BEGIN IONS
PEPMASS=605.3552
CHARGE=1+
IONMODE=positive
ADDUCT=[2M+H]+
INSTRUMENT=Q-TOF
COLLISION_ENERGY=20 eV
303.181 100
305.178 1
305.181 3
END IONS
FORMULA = C16H22N4O2
PRECURSOR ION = C32H45N8O4+
FRAGMENTS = 303.181 C16H23N4O2+
RDBE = 8
